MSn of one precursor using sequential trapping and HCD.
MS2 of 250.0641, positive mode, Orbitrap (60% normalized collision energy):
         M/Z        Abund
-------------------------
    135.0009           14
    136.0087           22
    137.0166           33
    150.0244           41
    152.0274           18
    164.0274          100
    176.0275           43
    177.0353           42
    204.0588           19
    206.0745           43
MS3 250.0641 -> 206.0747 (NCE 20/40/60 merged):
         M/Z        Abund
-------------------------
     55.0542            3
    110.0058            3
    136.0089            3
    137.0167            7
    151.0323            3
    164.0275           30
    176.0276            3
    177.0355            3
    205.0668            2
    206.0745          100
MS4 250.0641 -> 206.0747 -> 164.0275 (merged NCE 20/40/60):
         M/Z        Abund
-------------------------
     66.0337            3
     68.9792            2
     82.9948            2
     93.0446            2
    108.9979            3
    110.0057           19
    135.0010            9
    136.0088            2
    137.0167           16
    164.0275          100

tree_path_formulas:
C11H12N3O2S+ -(CO2)-> C10H12N3S+ -(C3H6)-> C7H6N3S+
Q: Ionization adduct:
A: [M+H]+
Q: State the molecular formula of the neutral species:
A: C11H11N3O2S
Q: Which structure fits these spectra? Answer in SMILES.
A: O=C(O)C1CCCN1c1ncnc2sccc12
Q: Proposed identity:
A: 1-{thieno[2,3-d]pyrimidin-4-yl}pyrrolidine-2-carboxylic acid
